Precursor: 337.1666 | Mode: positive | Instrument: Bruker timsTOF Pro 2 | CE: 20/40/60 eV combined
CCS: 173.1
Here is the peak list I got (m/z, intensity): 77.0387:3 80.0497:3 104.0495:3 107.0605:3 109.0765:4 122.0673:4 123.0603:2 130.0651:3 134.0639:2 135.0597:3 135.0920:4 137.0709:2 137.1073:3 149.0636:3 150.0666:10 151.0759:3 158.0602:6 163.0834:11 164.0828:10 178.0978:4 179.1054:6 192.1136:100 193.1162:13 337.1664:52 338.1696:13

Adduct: [M+H]+
Formula: C19H20N4O2
Groups: tertiary amine, benzene ring
Smiles: CCn1nc2c(cc1=O)CN(Cc1cc(-c3ccccc3)no1)CC2
